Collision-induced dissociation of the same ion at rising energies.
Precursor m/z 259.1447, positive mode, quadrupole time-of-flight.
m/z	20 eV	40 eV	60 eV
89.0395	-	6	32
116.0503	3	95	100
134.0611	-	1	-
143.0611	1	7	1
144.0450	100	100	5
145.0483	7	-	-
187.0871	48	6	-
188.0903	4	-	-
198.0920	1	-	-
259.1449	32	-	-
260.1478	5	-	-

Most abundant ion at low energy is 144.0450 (C9H6NO+); at high energy it is 116.0503 (C8H6N+).
Q: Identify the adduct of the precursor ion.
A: [M+H]+
Q: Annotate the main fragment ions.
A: 187.0871 C11H11N2O+; 144.0450 C9H6NO+; 116.0503 C8H6N+
Q: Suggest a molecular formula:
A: C15H18N2O2
Q: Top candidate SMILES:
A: CC1(C)COCCN1C(=O)c1cccc2[nH]ccc12
